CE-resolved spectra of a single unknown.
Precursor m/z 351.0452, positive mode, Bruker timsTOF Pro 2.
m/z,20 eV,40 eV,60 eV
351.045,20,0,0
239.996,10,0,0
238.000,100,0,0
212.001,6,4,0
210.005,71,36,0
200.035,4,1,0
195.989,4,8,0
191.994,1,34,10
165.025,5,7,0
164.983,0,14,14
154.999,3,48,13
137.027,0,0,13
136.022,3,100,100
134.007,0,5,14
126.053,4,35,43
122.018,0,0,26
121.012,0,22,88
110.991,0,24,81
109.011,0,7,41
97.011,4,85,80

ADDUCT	[M+H]+
FORMULA	C13H13F3N2O2S2
SMILES	CN(CC(F)(F)F)C(=O)CSCc1cc(-c2cccs2)on1
